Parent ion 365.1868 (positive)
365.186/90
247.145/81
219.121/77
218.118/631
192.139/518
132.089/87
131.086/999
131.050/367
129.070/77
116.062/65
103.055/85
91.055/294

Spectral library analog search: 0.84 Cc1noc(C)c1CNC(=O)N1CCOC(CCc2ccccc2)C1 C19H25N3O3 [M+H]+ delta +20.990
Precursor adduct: [M+H]+
What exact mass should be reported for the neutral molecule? 364.1787
Which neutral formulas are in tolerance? C22H24N2O3 (+2.3 ppm), C18H30ClFO4 (-5.9 ppm), C16H29ClN2O5 (+8.3 ppm), C12H28N8OS2 (-8.9 ppm), C20H23F3N2O (+9.0 ppm); 58 CHNOPSFCl formulas within 10 ppm
Elemental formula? C22H24N2O3
Exercise: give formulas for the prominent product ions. 218.118 C13H16NO2+; 192.139 C12H18NO+; 131.086 C10H11+; 131.050 C9H7O+; 91.055 C7H7+
Any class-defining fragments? 91.055 = benzyl/tropylium
Assigned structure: c1cccc(CCC2CN(C(=O)NCc3coc4ccccc34)CCO2)c1
Putative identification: N-[(1-benzofuran-3-yl)methyl]-2-(2-phenylethyl)morpholine-4-carboxamide
Which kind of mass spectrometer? Bruker timsTOF Pro 2
CE: 20/40/60 eV combined
Collision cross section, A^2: 183.6
